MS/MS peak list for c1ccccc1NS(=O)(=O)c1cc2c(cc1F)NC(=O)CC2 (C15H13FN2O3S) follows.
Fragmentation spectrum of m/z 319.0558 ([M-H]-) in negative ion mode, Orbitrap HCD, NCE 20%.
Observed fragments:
ProductMz	height	assignment
251.0819	0.096
299.0491	0.049	C15H11N2O3S-
319.0553	1.000	C15H12FN2O3S-
